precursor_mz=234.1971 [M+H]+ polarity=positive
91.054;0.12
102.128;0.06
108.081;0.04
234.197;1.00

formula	C14H23N3
smiles	c1cccc(CN=C(N)NCCCCCC)c1
name	1-Benzyl-3-hexylguanidine
instrument	Orbitrap ID-X
collision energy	NCE 20
